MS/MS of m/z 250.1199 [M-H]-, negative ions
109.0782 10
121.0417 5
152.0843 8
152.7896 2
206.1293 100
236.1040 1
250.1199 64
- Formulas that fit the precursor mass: C12H17N3O3 (+0.7 ppm), C11H22ClNO3 (-6.5 ppm), C12H20ClF2N (+7.7 ppm); 8 CHNOPSFCl formulas within 10 ppm
- Formula: C12H17N3O3
- Assign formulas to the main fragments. 152.0843 C7H10N3O-; 121.0417 C6H5N2O-; 109.0782 C6H9N2-
- Output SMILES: Cc1nn(C)c(C)c1C(=O)N1CCC(C(=O)O)C1
- Can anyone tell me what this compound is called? 1-(1,3,5-trimethyl-1H-pyrazole-4-carbonyl)pyrrolidine-3-carboxylic acid
- MS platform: Bruker timsTOF Pro 2
- Collision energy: 20 eV
- CCS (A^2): 171.2
